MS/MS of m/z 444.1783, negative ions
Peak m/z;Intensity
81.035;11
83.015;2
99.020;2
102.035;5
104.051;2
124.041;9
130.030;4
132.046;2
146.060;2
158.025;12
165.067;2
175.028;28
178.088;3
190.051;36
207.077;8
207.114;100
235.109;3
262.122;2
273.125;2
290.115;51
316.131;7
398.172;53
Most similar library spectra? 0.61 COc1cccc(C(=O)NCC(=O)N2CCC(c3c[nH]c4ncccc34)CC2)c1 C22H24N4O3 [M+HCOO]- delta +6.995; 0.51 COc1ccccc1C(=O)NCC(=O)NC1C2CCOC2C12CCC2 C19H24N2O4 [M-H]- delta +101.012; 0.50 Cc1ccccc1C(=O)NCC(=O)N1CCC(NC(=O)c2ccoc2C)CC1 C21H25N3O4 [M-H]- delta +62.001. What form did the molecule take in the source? [M+HCOO]-. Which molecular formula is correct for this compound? C21H25N3O5. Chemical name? N-(1-{2-[(2-methoxyphenyl)formamido]acetyl}piperidin-4-yl)-2-methylfuran-3-carboxamide. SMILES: COc1ccccc1C(=O)NCC(=O)N1CCC(NC(=O)c2ccoc2C)CC1. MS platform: Bruker timsTOF Pro 2. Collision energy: 40 eV. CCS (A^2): 204.8.
